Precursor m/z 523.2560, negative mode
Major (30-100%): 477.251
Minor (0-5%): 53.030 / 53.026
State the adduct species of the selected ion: [M+HCOO]-. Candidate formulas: C27H34N4O4 (-0.4 ppm), C24H38ClF3N2O2 (+0.8 ppm), C22H35ClN8O2 (+1.4 ppm); 77 CHNOPSFCl formulas within 5 ppm. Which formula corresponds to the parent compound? C27H34N4O4. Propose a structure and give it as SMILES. C(=O)(CC1CCN(C(=O)c2[nH]c(C)c(C(=O)OC)c2C)CC1)NCCc1c[nH]c2ccc(C)cc12. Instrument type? Orbitrap ID-X. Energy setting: NCE 20.
